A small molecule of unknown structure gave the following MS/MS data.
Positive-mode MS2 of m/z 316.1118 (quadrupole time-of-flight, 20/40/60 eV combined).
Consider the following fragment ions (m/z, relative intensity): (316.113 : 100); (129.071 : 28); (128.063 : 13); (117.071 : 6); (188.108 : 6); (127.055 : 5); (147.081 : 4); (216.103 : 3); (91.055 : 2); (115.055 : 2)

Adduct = [M+H]+
Neutral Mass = 315.1041
Precursor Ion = C16H18N3O2S+
Fragments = 129.071 C10H9+; 128.063 C10H8+; 117.071 C9H9+
Diagnostic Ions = 91.055 = benzyl/tropylium
Formula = C16H17N3O2S
Groups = amide; benzene ring; morpholine
Smiles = Cc1nnsc1C(=O)N1CCOC2(CCc3ccccc32)C1
